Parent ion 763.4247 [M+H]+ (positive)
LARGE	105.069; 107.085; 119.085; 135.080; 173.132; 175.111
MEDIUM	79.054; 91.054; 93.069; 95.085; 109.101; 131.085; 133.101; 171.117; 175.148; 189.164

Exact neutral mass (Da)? 762.4190
Which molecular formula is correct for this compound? C41H62O13
What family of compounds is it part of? Lipids and lipid-like molecules > Steroids and steroid derivatives
Pathway, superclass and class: Terpenoids; Triterpenoids
In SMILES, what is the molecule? CC(C)C1=CC(=O)C(C)(C2C(O)CC3(C)C4CC=C5C(CCC(OC6OCC(O)C(O)C6OC6OC(C)C(O)C(O)C6O)C5(C)C)C4(C)C(=O)CC23C)O1
Exam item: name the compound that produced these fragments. Picfeltarraenin IA
Which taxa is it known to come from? Picria felterrae
Instrument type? Orbitrap ID-X
Which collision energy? 60% (normalized)
